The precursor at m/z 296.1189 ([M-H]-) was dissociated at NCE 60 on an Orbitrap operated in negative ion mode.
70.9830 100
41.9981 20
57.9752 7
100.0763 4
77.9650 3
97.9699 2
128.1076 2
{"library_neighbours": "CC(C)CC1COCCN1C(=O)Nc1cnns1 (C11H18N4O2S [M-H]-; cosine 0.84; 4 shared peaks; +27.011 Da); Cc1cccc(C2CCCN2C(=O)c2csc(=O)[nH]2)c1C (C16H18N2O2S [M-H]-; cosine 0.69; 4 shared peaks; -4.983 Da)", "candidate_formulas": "C12H25ClNO3P (+0.4 ppm), C12H19N5O2S (+0.8 ppm), C12H16F5N3 (-0.9 ppm), C20H15N3 (-1.4 ppm), C7H14F3N9O (-3.9 ppm); 14 CHNOPSFCl formulas within 5 ppm", "formula": "C12H19N5O2S", "precursor_ion": "C12H18N5O2S-", "diagnostic_ions": "41.9981 = cyanate", "rdbe": "6", "smiles": "C1CN(C(=O)C(C)(C)C)CCN1C(=O)Nc1cnns1"}
